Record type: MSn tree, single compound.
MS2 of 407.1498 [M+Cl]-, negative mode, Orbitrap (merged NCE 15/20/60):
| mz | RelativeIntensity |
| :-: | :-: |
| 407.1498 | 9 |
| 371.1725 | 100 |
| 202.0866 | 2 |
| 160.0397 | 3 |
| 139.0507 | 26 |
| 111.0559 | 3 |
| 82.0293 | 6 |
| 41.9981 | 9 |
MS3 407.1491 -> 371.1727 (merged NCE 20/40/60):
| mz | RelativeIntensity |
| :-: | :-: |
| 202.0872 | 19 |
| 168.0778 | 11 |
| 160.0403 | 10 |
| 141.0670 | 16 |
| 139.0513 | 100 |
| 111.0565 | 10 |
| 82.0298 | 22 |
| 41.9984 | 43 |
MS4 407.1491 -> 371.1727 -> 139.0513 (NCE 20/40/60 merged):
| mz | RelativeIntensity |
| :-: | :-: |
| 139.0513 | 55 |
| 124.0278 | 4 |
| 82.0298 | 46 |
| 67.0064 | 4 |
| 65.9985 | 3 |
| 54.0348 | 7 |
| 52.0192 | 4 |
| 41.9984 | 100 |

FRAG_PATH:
C19H24ClN4O4- -(ClH)-> C19H23N4O4- -(C13H16N2O2)-> C6H7N2O2-
Q: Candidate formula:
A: C19H24N4O4
Q: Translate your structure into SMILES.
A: c1cccc(C(=O)NC(C(=O)NCc2cc(=O)n(C)c(=O)n2C)C(C)C)c1
